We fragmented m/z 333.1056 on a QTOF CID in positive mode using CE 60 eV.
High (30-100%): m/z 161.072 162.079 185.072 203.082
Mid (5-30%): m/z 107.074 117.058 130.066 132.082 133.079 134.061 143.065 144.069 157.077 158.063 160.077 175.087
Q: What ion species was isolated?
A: [M+H]+
Q: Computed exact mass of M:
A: 332.0972
Q: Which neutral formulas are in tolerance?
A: C17H14F2N2O3 (+3.2 ppm), C10H17N6O5P (-4.5 ppm), C12H17FN4O4S (+8.6 ppm); 80 CHNOPSFCl formulas within 10 ppm
Q: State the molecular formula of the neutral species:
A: C17H14F2N2O3
Q: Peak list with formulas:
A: 162.079 C9H10N2O+, 117.058 C8H7N+
Q: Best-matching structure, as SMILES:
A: O=C(COc1cc(F)ccc1F)Nc1ccc2c(c1)CCC(=O)N2
